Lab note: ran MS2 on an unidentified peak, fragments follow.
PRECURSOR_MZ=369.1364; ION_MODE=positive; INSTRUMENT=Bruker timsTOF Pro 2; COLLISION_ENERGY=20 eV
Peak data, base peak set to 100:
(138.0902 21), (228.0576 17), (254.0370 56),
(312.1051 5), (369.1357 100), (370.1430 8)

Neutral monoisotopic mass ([M+Na]+): 369.1364 - 22.9892 = 346.1472 Da
Taking C17H22N4O2S from the 68 candidates at 10 ppm (+2.4 ppm error, RDBE 9).
My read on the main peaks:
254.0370 C11H9N3NaOS+, loss of C6H13NO
228.0576 C10H11N3NaS+, loss of C7H11NO2
Fragmentation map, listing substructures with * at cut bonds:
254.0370 *C(=O)Nc1nnc(-c2cc(C)cc(C)c2)s1
228.0576 *Nc1nnc(-c2cc(C)cc(C)c2)s1
Verdict: Cc1cc(C)cc(-c2nnc(NC(=O)NCC3CCC(O)C3)s2)c1 (formula C17H22N4O2S).
